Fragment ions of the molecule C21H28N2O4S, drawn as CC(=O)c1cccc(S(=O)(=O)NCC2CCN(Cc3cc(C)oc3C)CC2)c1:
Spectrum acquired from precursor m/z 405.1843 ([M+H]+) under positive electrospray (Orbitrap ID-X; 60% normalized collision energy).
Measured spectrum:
141.0694:9 109.0644:100 98.0960:11 81.0695:3 43.0177:25
